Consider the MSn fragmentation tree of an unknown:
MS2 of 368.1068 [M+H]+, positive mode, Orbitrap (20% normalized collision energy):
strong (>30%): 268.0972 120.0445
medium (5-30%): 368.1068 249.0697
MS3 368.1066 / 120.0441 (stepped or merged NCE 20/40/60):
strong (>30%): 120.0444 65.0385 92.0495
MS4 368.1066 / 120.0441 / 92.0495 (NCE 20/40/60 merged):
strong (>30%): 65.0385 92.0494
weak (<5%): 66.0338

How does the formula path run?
C19H18N3O3S+, minus C12H12N2O2S gives C7H6NO+, minus CO gives C6H6N+
- Elemental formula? C19H17N3O3S
- Identify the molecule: 2-[(2,3-dimethoxybenzylidene)amino]-N-(1,3-thiazol-2-yl)benzamide
- Give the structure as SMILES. COc1cccc(C=Nc2ccccc2C(=O)Nc2nccs2)c1OC
